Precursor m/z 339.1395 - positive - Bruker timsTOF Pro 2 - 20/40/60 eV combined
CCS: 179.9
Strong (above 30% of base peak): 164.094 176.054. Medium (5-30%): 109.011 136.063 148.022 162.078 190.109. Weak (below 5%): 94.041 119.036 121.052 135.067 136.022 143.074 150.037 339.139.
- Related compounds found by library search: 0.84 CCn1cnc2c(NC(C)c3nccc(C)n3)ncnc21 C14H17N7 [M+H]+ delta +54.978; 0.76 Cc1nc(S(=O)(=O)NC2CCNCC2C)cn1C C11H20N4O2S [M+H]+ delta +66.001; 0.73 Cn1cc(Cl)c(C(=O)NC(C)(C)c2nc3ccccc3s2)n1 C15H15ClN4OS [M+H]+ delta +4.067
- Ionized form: [M+H]+
- What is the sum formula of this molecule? C17H18N6S
- Key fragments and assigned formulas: 190.109 C9H12N5+; 176.054 C10H10NS+; 164.094 C7H10N5+; 162.078 C7H8N5+; 148.022 C8H6NS+; 136.063 C5H6N5+; 135.067 C6H7N4+; 119.036 C5H3N4+
- What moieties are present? benzene ring, imidazole, thiazole, pyrimidine
- Annotation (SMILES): CCn1cnc2c(NC(C)Cc3nc4ccccc4s3)ncnc21
